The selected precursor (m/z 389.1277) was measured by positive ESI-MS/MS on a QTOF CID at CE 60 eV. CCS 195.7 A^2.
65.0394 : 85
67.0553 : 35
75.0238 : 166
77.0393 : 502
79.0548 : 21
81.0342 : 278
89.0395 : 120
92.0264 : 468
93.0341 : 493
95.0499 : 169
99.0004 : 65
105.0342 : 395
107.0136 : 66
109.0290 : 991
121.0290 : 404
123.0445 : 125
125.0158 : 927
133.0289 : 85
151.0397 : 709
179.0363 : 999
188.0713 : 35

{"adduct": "[M+H]+", "neutral_mass": "388.1190", "formula": "C20H21ClN2O4", "diagnostic_ions": "125.0158 = chlorobenzyl; 105.0342 = benzoyl; 77.0393 = phenyl", "smiles": "O=C(O)COc1cccc(C(=O)N2CCN(Cc3cccc(Cl)c3)CC2)c1"}
